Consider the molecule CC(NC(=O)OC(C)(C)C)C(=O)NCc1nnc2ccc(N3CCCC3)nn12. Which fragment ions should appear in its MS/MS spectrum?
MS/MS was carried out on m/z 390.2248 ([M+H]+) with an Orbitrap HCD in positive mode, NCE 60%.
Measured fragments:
strong (>30%): 202.1087 [C10H12N5+] 219.1354 [C10H15N6+]
medium (5-30%): 190.1086 [C9H12N5+] 185.0707
weak (<5%): 70.0650 [C4H8N+] 186.0785 44.0495 [C2H6N+] 159.0677 227.1176
